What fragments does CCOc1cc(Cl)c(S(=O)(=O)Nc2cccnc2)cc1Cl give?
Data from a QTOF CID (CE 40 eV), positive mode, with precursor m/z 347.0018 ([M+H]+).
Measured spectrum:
above 30% of base peak at m/z 94.0526.
5-30% at m/z 67.0417, 93.0448.
below 5% at m/z 157.0071.
Collision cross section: 179.4
